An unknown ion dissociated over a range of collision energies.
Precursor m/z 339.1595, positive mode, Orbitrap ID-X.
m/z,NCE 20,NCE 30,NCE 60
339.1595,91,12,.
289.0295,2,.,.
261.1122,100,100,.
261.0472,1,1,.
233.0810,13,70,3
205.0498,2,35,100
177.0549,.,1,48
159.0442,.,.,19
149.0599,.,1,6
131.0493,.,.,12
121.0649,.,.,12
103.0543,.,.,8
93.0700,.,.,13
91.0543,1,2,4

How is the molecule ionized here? [M+H]+. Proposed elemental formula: C21H22O4. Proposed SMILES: CCOc1ccc2c(C)c(Cc3ccccc3)c(=O)oc2c1OCC.
